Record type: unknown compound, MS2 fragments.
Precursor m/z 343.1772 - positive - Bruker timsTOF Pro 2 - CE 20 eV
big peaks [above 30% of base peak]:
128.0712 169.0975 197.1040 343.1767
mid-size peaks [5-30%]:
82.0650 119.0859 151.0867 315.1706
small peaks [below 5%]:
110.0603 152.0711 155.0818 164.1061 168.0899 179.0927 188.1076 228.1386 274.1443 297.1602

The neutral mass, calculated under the [M+H]+ assumption, is 343.1772 - 1.0073 = 342.1699 Da.
Mass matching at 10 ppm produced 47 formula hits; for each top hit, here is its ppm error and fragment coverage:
C15H23FN4O4 -1.2 ppm, 91%
C18H22N4O3 +2.1 ppm, 100%
C12H23N8O2P +5.2 ppm, 99%
C11H19FN10O2 +6.7 ppm, 90%
The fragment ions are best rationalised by C18H22N4O3 (delta +2.1 ppm, RDBE 10).
Main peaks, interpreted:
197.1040 C8H13N4O2+, loss of C10H10O
179.0927 C8H11N4O+, loss of C10H12O2
128.0712 C6H10NO2+, loss of C12H13N3O
119.0859 C9H11+, loss of C9H12N4O3
110.0603 C6H8NO+, loss of C12H15N3O2
82.0650 C5H8N+, loss of C13H15N3O3
Substructure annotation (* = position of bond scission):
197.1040 *NC1CC(C(=O)O)CC1n1ccnn1
128.0712 *NC1CC(C(=O)O)CC1*
119.0859 *Cc1cccc(CC)c1
Identity: (3R,4S)-3-[2-(3-ethylphenyl)acetamido]-4-(1H-1,2,3-triazol-1-yl)cyclopentane-1-carboxylic acid, C18H22N4O3, structure CCc1cccc(CC(=O)NC2CC(C(=O)O)CC2n2ccnn2)c1.
